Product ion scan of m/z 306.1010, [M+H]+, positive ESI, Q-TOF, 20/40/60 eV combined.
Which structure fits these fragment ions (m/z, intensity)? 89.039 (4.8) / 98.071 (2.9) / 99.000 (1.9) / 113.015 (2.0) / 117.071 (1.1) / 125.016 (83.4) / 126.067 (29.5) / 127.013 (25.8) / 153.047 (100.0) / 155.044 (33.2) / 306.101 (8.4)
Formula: C15H16ClN3O2
Smiles: Cn1ccnc(NC(=O)C(C)(C)c2cccc(Cl)c2)c1=O
